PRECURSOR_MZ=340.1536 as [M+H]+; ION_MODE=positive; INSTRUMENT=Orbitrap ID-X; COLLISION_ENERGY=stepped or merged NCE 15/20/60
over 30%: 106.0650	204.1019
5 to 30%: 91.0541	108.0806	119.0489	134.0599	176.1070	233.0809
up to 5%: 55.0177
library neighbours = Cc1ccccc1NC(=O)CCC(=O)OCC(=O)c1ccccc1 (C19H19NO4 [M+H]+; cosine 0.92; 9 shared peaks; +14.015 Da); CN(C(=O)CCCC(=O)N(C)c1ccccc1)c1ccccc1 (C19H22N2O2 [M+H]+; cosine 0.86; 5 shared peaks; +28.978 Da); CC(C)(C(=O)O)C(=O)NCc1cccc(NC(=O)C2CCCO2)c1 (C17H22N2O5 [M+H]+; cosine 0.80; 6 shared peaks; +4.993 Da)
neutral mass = 339.1471
formula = C20H21NO4
smiles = C(CC(=O)Nc1ccc(C)cc1)CC(=O)OCC(=O)c1ccccc1
